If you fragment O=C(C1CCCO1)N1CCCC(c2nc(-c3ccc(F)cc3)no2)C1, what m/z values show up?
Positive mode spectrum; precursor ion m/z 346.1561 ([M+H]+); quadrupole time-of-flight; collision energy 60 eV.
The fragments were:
strong (>30%): 71.0491 84.0808
medium (5-30%): 95.0285 112.0762 135.0363 149.0520 163.0315
weak (<5%): 67.0545
